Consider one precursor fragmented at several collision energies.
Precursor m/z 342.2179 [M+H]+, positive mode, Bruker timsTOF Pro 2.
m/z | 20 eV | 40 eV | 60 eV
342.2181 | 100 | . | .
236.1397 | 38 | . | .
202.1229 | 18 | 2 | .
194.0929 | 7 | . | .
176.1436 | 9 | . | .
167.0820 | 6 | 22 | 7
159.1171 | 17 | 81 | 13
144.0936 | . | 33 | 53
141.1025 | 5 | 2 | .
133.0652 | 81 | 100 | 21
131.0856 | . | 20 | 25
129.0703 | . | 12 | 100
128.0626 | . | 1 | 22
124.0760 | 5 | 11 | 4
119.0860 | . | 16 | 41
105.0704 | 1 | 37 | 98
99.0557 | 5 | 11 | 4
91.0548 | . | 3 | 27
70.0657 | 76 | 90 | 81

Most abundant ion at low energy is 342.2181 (C20H28N3O2+); at high energy it is 129.0703 (C10H9+).
Fragments	236.1397 C12H18N3O2+, 202.1229 C13H16NO+, 167.0820 C8H11N2O2+, 159.1171 C12H15+, 144.0936 C11H12+, 131.0856 C10H11+, 129.0703 C10H9+, 128.0626 C10H8+
Formula	C20H27N3O2
Smiles	Cc1ccc(C)c(C2CCCN2C(=O)NCc2cc(C(C)C)no2)c1
